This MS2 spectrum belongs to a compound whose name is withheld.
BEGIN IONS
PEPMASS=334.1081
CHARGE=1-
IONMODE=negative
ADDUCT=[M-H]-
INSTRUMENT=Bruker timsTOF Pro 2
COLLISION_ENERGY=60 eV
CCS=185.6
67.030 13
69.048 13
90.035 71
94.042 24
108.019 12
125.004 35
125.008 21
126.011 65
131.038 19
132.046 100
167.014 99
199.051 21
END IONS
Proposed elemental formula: C15H18ClN5O2. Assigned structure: C(C)(=O)Nc1ccc(C(=O)NC(C)c2ncnn2CC)cc1Cl.
